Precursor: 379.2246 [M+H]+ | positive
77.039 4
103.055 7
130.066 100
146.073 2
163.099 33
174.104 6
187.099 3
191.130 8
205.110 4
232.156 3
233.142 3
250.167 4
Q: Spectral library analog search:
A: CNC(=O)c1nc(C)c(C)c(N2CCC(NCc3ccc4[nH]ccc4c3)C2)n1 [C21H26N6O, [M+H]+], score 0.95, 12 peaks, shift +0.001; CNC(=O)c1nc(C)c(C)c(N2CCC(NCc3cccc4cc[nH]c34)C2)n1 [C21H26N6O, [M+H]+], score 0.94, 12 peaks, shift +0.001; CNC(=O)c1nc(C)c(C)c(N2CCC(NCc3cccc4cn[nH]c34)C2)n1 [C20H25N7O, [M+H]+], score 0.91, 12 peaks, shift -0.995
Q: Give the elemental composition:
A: C21H26N6O
Q: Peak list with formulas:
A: 191.130 C10H15N4+; 163.099 C8H11N4+; 130.066 C9H8N+
Q: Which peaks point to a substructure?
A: 77.039 = phenyl
Q: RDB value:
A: 12
Q: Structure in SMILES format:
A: CNC(=O)c1nc(C)c(C)c(N2CCC(NCc3cccc4[nH]ccc34)C2)n1
Q: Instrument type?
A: Bruker timsTOF Pro 2
Q: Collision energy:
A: 60 eV
Q: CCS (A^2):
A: 194.2
